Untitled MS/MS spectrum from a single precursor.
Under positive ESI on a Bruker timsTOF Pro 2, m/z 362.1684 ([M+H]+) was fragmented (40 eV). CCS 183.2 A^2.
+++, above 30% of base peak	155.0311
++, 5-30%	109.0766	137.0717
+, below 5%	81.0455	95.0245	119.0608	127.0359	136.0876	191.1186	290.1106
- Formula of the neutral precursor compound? C19H21F2N3O2
- Molecular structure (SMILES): Cc1ccc(F)c(C(=O)NC2CCOC2c2ccnn2CC2CC2)c1F
